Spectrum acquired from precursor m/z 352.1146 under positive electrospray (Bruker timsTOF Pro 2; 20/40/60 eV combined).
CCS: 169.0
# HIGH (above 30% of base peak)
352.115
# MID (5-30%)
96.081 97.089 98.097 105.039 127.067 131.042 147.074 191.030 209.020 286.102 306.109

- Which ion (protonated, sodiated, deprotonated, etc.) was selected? [M+H]+
- Neutral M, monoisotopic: 351.1064
- State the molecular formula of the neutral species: C13H19F2N3O4S
- Major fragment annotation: 306.109 C12H18F2N3O2S+, 98.097 C6H12N+, 96.081 C6H10N+
- Which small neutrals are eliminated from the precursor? CH2O2 (formic acid (or H2O + CO)) to 306.109
- Compound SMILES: Cc1nn(C)c(S(=O)(=O)N2CCCC(C)C2C(=O)O)c1C(F)F
- State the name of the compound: 1-{[4-(difluoromethyl)-1,3-dimethyl-1H-pyrazol-5-yl]sulfonyl}-3-methylpiperidine-2-carboxylic acid
